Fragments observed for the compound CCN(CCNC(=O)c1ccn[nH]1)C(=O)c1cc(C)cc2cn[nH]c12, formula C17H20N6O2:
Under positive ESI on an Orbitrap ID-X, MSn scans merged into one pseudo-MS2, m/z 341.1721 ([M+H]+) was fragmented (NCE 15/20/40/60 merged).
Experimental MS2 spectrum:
{"ms2": [[165.113, 1.00, "C8H13N4+"], [72.081, 0.45, "C4H10N+"], [202.097, 0.33, "C11H12N3O+"], [44.049, 0.30, "C2H6N+"], [177.066, 0.26], [158.071, 0.23, "C9H8N3+"], [138.066, 0.19, "C6H8N3O+"], [104.049, 0.17], [166.097, 0.16, "C8H12N3O+"], [131.060, 0.13, "C8H7N2+"], [341.172, 0.12, "C17H21N6O2+"], [159.055, 0.10, "C9H7N2O+"]]}
